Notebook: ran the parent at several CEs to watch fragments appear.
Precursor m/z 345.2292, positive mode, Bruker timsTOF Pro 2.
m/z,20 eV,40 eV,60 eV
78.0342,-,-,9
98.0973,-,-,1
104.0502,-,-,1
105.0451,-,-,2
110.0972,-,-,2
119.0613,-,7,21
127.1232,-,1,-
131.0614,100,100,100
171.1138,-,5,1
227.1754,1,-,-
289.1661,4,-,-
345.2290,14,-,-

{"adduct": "[M+H]+", "fragments": "131.0614 C8H7N2+; 119.0613 C7H7N2+", "formula": "C19H28N4O2", "smiles": "CC(C)(C)OC(=O)NCC1CCCN(Cc2cnc3ccccn23)C1"}
